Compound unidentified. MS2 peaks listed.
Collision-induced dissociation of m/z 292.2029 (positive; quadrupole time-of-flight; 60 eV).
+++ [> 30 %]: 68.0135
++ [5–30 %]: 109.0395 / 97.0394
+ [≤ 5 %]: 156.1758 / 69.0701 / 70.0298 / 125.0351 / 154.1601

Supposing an [M+H]+ ion, M works out to 292.2029 - 1.0073 = 291.1956 Da.
A 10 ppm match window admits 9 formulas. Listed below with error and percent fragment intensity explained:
C9H25N9S +0.9 ppm, 76%
C16H25N3O2 +3.3 ppm, 100%
C9H22FN9O +8.5 ppm, 77%
C11H23F2N7 -9.2 ppm, 80%
Discriminating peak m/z 70.0298: C16H25N3O2 explains as C3H4NO+; C11H23F2N7 has no candidate.
Going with C16H25N3O2 here - most fragments fit it, +3.3 ppm off, RDBE 6.
Fragments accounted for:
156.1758 C10H22N+, loss of C6H4N2O2
109.0395 C5H5N2O+, loss of C11H21NO
97.0394 C4H5N2O+, loss of C12H21NO
69.0701 C5H9+, loss of C11H17N3O2
68.0135 C3H2NO+, loss of C13H24N2O
The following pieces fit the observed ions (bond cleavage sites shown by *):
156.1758 *N1CCC(CCC(C)C)CC1
109.0395 *c1cc(=O)[nH]c(C)n1
97.0394 *c1cc(=O)[nH]c(*)n1
69.0701 *CCC(C)C
Answer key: 2-methyl-6-[4-(3-methylbutyl)piperidine-1-carbonyl]-3,4-dihydropyrimidin-4-one (C16H25N3O2); SMILES Cc1nc(C(=O)N2CCC(CCC(C)C)CC2)cc(=O)[nH]1
